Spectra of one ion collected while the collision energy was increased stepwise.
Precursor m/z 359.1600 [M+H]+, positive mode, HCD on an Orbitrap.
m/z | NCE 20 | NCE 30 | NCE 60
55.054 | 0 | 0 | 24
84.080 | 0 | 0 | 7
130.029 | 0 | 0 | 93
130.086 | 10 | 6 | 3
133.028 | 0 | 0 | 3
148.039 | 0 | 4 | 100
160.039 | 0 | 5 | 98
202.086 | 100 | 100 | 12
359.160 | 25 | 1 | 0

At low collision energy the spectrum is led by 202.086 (C12H12NO2+); at high energy, 148.039 (C8H6NO2+) takes over.
Fragments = 202.086 C12H12NO2+; 160.039 C9H6NO2+; 148.039 C8H6NO2+; 130.086 C6H12NO2+; 130.029 C8H4NO+; 55.054 C4H7+
Formula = C19H22N2O5
Smiles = CC(C)C(C(=O)N1CCC(C)(C(=O)O)C1)N1C(=O)c2ccccc2C1=O
